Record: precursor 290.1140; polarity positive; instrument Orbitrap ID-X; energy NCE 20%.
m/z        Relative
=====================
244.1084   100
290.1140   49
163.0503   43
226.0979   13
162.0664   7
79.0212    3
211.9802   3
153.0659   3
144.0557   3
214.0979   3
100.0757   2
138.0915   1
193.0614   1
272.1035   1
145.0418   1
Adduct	[M+H]+
Formula	C14H15N3O4
Neutral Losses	CH2O2 (formic acid (or H2O + CO)) to 244.1084
Smiles	O=C(NC1(C(=O)O)CCOCC1)c1cn2ccccc2n1
